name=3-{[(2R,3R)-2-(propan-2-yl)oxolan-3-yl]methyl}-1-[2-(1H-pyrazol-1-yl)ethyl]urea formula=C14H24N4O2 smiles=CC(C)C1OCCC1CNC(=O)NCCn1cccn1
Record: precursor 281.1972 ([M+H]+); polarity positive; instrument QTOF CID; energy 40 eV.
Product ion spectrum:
138.067:100 213.161:24 95.061:24 112.087:22 99.056:22 109.102:12 87.056:10 152.109:10
Collision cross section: 166.8
